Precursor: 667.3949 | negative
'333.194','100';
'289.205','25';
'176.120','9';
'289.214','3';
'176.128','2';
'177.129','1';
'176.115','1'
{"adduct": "[2M-H]-", "formula": "C17H26N4O3", "fragments": "333.194 C17H25N4O3-, 289.205 C16H25N4O-, 176.120 C10H14N3-", "groups": "carboxylic acid, amide, tertiary amine, pyridine, piperazine", "smiles": "CC(C)CC(NC(=O)c1ccnc(N2CCN(C)CC2)c1)C(=O)O", "instrument": "Bruker timsTOF Pro 2", "collision_energy": "20/40/60 eV combined", "ccs": "260.1"}
